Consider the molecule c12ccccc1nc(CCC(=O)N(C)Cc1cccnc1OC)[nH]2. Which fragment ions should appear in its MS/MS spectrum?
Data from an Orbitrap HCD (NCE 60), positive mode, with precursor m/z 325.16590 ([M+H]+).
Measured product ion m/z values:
strong (>30%): 110.05966 [C6H8NO+] 122.05966 [C7H8NO+] 131.06008 [C8H7N2+] 173.07093 [C10H9N2O+]
medium (5-30%): 65.03825 92.04904 [C6H6N+] 94.06470 [C6H8N+] 145.07573 [C9H9N2+] 172.08675 [C10H10N3+]
weak (<5%): 124.07524 [C7H10NO+] 162.10222 [C9H12N3+]
